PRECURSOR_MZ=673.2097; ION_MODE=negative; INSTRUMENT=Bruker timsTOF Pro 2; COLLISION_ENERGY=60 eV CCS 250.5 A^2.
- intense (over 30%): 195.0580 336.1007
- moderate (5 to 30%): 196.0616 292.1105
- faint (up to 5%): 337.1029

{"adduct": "[2M-H]-", "neutral_mass": "337.1081", "precursor_ion": "C34H39Cl2N2O8-", "fragments": "336.1007 C17H19ClNO4-; 292.1105 C16H19ClNO2-; 195.0580 C11H12ClO-", "formula": "C17H20ClNO4", "rdbe": "8", "groups": "carboxylic acid; amide; benzene ring; pyrrolidine; aryl chloride", "smiles": "O=C(O)C1CCN(C(=O)C2(c3cccc(Cl)c3)CCOCC2)C1", "name": "1-[4-(3-chlorophenyl)oxane-4-carbonyl]pyrrolidine-3-carboxylic acid"}
